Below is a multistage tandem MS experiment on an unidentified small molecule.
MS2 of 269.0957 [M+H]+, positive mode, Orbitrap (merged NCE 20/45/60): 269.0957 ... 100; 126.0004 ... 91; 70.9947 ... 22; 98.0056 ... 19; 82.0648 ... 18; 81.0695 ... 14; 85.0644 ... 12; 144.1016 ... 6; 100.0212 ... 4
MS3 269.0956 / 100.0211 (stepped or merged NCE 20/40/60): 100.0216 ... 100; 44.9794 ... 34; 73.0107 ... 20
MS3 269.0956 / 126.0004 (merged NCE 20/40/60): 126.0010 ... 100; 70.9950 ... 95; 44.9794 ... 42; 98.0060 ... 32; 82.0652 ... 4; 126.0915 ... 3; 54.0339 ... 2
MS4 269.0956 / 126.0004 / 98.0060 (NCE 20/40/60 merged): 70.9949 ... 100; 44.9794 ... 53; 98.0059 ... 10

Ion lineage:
C12H17N2O3S+, minus C8H11NO3 gives C4H6NS+
C12H17N2O3S+, minus C7H13NO2 gives C5H4NOS+, minus CO gives C4H4NS+
{"formula": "C12H16N2O3S", "smiles": "Cc1ncsc1C(=O)N1CCC(CC(=O)O)CC1"}
